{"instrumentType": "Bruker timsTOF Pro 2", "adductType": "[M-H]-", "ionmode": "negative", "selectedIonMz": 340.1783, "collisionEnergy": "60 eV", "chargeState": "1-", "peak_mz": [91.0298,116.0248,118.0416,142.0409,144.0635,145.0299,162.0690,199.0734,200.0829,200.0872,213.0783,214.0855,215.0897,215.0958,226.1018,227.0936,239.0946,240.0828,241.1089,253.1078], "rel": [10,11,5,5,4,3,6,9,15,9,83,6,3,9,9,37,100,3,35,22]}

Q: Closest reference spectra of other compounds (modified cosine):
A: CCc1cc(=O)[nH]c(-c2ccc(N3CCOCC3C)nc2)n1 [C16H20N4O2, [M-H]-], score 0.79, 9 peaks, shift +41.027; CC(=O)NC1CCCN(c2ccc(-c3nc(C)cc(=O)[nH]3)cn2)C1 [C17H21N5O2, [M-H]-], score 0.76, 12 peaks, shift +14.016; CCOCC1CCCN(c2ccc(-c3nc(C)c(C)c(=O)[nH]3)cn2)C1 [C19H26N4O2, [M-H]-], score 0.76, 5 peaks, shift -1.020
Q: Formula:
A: C18H23N5O2
Q: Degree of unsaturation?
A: 10
Q: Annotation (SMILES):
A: [nH]1c(-c2ccc(N3CC(C(N)=O)CCC3C)nc2)nc(C)c(C)c1=O
